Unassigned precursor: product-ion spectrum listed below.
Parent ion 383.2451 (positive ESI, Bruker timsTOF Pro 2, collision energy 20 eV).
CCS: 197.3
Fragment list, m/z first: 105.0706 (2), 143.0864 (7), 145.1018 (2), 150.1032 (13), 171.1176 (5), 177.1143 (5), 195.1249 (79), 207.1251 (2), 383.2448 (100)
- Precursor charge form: [M+H]+
- Elemental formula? C22H30N4O2
- Functional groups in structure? lactam; secondary amine; benzene ring; pyrazole
- SMILES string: c1cccc(C2(CNC3CCCN(c4cnn(C)c4)C3=O)CCOCC2)c1C
- Name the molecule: 1-(1-methyl-1H-pyrazol-4-yl)-3-({[4-(2-methylphenyl)oxan-4-yl]methyl}amino)piperidin-2-one
